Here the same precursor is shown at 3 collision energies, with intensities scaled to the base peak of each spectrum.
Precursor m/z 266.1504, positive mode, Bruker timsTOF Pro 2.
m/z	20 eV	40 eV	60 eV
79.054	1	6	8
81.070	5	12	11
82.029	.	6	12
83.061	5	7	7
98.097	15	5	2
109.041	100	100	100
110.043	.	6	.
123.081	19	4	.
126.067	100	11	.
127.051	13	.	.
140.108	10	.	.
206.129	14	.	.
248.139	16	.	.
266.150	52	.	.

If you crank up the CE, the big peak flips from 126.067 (C5H8N3O+) to 109.041 (C5H5N2O+).
- Which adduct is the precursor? [M+H]+
- Which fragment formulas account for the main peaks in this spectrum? 248.139 C13H18N3O2+, 206.129 C11H16N3O+, 126.067 C5H8N3O+, 123.081 C8H11O+, 109.041 C5H5N2O+, 98.097 C6H12N+, 82.029 C4H4NO+, 81.070 C6H9+
- What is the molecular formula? C13H19N3O3
- Structure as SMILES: Cn1cc(C(=O)NC2(CC(=O)O)CCCCC2)cn1
